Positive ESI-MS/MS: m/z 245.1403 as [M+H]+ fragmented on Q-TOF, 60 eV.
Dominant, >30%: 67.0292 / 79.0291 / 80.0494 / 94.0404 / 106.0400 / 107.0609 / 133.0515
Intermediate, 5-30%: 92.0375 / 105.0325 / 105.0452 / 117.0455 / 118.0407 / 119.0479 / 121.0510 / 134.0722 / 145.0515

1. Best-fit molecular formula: C13H16N4O
2. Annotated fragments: 145.0515 C7H5N4+; 134.0722 C7H8N3+; 133.0515 C6H5N4+; 106.0400 C5H4N3+; 94.0404 C4H4N3+; 92.0375 C5H4N2+; 80.0494 C5H6N+; 79.0291 C4H3N2+
3. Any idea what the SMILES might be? CC1CN(c2cc(C#N)ncn2)CC(C2CC2)O1
